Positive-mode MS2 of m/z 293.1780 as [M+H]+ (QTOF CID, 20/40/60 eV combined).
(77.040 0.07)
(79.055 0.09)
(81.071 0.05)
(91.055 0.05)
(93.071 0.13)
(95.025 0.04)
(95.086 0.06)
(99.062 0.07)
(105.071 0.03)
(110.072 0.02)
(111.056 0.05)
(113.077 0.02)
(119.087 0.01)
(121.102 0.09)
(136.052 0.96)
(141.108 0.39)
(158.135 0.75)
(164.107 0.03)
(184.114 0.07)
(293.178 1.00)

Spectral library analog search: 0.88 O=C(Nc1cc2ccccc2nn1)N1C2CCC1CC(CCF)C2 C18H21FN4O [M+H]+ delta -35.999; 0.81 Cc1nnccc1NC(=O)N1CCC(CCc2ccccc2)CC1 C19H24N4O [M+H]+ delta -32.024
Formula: C15H21FN4O
Elucidated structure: Cc1nccc(NC(=O)N2C3CCC2CC(CCF)C3)n1
